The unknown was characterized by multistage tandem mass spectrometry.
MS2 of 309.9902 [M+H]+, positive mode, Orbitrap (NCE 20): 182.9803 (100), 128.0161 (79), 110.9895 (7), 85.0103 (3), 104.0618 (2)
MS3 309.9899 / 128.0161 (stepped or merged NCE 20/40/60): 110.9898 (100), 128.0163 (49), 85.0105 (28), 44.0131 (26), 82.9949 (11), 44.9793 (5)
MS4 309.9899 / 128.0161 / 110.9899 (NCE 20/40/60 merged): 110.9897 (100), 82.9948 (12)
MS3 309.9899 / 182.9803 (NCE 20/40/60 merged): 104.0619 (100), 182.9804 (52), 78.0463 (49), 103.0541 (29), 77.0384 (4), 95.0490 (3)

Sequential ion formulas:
C13H13BrNOS+, minus C8H7Br gives C5H6NOS+, minus H3N gives C5H3OS+
C13H13BrNOS+, minus C5H5NOS gives C8H8Br+
1. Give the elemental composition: C13H12BrNOS
2. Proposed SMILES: CC(NC(=O)c1cccs1)c1ccc(Br)cc1
